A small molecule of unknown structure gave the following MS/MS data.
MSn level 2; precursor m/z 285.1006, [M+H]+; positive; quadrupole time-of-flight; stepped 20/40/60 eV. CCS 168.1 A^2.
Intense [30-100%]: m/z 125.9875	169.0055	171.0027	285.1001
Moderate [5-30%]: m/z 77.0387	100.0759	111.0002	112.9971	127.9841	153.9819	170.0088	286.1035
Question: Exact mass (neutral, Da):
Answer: 284.0928
Question: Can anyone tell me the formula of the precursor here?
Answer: C13H18ClN2O3+
Question: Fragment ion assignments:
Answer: 169.0055 C8H6ClO2+; 153.9819 C7H3ClO2+; 125.9875 C6H3ClO+; 111.0002 C6H4Cl+; 100.0759 C5H10NO+; 77.0387 C6H5+
Question: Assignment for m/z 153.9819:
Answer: C7H3ClO2+
Question: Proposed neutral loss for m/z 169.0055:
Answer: C5H12N2O
Question: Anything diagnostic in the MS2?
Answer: 77.0387 = phenyl
Question: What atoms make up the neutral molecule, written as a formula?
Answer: C13H17ClN2O3
Question: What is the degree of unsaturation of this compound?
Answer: 6
Question: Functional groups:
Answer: amide; methoxy; secondary amine; benzene ring; morpholine; aryl chloride
Question: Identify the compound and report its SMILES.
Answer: COc1ccc(Cl)cc1C(=O)NCC1CNCCO1
Question: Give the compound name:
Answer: 5-chloro-2-methoxy-N-[(morpholin-2-yl)methyl]benzamide
